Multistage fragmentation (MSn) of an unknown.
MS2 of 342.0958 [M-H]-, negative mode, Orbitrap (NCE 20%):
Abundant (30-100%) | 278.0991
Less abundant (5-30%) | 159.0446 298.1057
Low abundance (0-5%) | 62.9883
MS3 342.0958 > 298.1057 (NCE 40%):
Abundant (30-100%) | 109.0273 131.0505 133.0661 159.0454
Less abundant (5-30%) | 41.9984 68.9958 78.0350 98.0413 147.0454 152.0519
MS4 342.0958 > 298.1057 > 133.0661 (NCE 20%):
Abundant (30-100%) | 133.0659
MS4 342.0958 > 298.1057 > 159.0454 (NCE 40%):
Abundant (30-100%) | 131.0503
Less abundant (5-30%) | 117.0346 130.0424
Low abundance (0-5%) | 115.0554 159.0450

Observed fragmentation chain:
C16H15F3NO4- -(CO2)-> C15H15F3NO2- -(C6H6F3NO)-> C9H9O-
C16H15F3NO4- -(CO2)-> C15H15F3NO2- -(C5H8F3N)-> C10H7O2-
formula: C16H16F3NO4
smiles: O=C(C1COc2ccccc2C1)N1CCC(C(=O)O)(C(F)(F)F)C1
